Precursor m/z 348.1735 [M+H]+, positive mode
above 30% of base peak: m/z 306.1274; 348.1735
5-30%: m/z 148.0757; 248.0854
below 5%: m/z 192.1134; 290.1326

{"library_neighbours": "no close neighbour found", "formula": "C18H25N3O2S", "fragments": "306.1274 C15H20N3O2S+; 248.0854 C12H14N3OS+", "neutral_losses": "C3H6 (propene) to 306.1274", "smiles": "O1Cc2c(N3CCOCC3)nc(SC(C)C)c(C#N)c2CC1(C)C", "instrument": "Orbitrap ID-X", "collision_energy": "NCE 20%"}
